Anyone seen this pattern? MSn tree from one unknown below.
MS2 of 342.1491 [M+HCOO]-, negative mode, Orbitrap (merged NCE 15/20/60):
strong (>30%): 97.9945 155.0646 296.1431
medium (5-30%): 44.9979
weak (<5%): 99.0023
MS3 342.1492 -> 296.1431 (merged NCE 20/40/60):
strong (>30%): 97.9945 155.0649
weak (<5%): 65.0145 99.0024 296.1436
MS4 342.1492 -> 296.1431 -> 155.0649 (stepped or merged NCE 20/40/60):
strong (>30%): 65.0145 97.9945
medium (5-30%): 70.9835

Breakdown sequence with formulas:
C15H24N3O4S- -(CH2O2)-> C14H22N3O2S- -(C7H11NO2)-> C7H11N2S-
Formula: C14H23N3O2S
Name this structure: 1-(5-tert-butyl-1,3-thiazol-2-yl)-3-(3-hydroxy-2,2-dimethylcyclobutyl)urea
Proposed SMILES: CC(C)(C)c1cnc(NC(=O)NC2CC(O)C2(C)C)s1
